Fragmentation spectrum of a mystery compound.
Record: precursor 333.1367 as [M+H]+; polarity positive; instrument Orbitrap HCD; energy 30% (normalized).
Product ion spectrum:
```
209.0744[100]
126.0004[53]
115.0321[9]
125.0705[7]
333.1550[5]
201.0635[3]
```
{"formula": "C16H20N4O2S", "smiles": "Cc1cc(C)nc(OC2CCCN(C(=O)c3scnc3C)C2)n1"}
